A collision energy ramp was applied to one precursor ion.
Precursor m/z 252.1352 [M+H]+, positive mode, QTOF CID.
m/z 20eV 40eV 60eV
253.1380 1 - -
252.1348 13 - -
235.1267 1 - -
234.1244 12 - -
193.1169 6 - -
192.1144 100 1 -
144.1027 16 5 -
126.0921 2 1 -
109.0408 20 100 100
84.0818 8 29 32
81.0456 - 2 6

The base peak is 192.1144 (C10H14N3O+) when the collision energy is low and 109.0408 (C5H5N2O+) when it is high.
{"formula": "C12H17N3O3", "smiles": "Cc1c[nH]nc1C(=O)N1CCCCC1CC(=O)O"}
